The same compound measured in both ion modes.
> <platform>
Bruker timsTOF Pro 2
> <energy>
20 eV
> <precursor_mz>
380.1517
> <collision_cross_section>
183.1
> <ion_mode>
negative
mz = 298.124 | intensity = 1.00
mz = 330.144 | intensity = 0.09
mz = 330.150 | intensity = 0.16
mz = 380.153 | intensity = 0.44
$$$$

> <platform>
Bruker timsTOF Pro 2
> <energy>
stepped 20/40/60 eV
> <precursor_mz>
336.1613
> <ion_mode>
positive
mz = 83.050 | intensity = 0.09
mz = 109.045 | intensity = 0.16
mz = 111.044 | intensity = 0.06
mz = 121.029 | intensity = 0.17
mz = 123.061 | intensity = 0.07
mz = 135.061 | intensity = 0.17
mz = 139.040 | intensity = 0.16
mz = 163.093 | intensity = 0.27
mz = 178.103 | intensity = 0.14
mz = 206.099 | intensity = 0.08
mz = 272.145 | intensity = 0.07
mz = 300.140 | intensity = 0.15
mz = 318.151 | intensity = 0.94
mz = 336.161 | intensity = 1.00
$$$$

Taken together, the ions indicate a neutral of 335.1535 from 380.1517 as [M+HCOO]-; 335.1540 from 336.1613 as [M+H]+.
- Formula: C18H22FNO4
- What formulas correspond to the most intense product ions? from the [M+H]+ precursor, 318.151 C18H21FNO3+, 300.140 C18H19FNO2+, 163.093 C11H12F+, 135.061 C9H8F+, 109.045 C7H6F+
- Structure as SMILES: CC1CCN(C(=O)C2=CC(O)C(O)C(O)C2)C1c1cccc(F)c1
- Substance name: (1R,2S,3R)-5-[2-(3-fluorophenyl)-3-methylpyrrolidine-1-carbonyl]cyclohex-4-ene-1,2,3-triol
